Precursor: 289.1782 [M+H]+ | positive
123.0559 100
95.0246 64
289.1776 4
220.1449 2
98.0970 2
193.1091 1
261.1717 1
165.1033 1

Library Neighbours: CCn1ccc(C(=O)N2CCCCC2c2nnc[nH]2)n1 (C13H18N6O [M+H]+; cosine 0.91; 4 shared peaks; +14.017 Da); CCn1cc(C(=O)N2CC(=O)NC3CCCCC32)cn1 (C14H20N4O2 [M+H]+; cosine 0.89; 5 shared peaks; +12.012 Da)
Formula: C14H20N6O
Fragments: 123.0559 C6H7N2O+; 95.0246 C4H3N2O+
Smiles: CCn1cc(C(=O)N2CCC(Cn3ccnn3)CC2)cn1
Instrument: Bruker timsTOF Pro 2
Collision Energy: stepped 20/40/60 eV
Ccs: 167.0
